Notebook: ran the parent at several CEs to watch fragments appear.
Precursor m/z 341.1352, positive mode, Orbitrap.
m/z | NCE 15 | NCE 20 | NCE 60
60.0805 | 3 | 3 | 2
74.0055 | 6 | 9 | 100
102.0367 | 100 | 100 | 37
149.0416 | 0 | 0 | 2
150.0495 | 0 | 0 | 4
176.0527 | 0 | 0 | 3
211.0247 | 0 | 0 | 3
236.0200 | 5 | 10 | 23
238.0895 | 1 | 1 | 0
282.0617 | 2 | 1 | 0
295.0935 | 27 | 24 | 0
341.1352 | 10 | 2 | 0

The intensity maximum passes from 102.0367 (C4H8NS+) at low energy to 74.0055 (C2H4NS+) at high energy.
What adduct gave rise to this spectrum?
[M+H]+
Which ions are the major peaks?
295.0935 C14H19N2OS2+; 236.0200 C11H10NOS2+; 102.0367 C4H8NS+; 74.0055 C2H4NS+
What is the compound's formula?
C16H24N2O2S2
Elucidated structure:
CCOC(=O)c1c(NC(=S)N(C)CC)sc2c1C(C)CCC2
